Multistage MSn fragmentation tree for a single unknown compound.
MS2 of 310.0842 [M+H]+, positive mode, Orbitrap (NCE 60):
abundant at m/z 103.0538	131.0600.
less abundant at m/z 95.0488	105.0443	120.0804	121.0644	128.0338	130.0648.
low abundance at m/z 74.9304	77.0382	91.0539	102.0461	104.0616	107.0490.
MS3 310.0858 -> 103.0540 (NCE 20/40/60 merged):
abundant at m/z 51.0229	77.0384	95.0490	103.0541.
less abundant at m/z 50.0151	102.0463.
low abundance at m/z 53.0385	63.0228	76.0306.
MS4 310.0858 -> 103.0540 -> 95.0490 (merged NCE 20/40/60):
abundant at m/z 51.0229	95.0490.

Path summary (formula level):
C13H16N3O4S+ -(C5H9N3O4S)-> C8H7+
- Formula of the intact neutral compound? C13H15N3O4S
- Tentative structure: Cc1cc(C(=O)NCCc2ccc(S(N)(=O)=O)cc2)no1
